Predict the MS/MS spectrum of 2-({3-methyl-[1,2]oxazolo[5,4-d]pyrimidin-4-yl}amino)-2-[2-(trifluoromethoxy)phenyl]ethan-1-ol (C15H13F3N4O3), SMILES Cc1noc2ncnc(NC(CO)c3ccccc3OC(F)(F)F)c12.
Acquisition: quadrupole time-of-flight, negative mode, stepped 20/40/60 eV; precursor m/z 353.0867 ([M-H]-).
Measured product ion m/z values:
84.991	46
133.052	6
148.040	7
161.047	100
323.077	89
353.088	12
